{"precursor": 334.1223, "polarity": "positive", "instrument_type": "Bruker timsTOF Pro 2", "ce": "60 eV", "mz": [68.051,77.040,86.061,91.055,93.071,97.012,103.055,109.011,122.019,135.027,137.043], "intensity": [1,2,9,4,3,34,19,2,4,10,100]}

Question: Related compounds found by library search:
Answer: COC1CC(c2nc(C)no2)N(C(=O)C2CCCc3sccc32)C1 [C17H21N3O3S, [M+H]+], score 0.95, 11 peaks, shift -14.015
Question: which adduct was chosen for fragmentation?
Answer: [M+H]+
Question: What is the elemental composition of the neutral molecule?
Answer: C16H19N3O3S
Question: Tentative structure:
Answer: Cc1noc(C2CC(O)CN2C(=O)C2CCCc3sccc32)n1
